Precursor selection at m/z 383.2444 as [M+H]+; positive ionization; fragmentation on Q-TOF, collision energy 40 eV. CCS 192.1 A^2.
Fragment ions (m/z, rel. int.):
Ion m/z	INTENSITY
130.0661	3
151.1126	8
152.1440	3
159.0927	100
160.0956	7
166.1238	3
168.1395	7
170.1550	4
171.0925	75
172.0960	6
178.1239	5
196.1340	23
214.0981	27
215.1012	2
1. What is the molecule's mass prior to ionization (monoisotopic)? 382.2369
2. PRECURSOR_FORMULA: C22H31N4O2+
3. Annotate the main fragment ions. 214.0981 C12H12N3O+; 196.1340 C11H18NO2+; 171.0925 C11H11N2+; 159.0927 C10H11N2+; 151.1126 C10H15O+
4. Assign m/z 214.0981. C12H12N3O+
5. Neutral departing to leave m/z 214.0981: C10H19NO
6. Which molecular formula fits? C22H30N4O2
7. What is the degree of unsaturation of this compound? 10
8. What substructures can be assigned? urea; benzene ring; piperidine; pyrazole
9. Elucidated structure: Cc1nn(-c2ccccc2)cc1CNC(=O)N1CCCC(C2CCCCO2)C1
